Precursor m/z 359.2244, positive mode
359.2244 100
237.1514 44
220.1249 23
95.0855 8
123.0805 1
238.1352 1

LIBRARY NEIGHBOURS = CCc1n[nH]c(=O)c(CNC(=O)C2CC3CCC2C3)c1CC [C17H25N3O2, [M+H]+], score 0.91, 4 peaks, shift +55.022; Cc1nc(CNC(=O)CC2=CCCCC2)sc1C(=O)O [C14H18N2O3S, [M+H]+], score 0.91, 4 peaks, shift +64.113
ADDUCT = [M+H]+
FORMULA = C20H27FN4O
SMILES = O=C(NC12CCCC1N(c1cc(F)ncn1)CCC2)C1CC2CCCC21
INSTRUMENT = Orbitrap ID-X
COLLISION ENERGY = 20% (normalized)
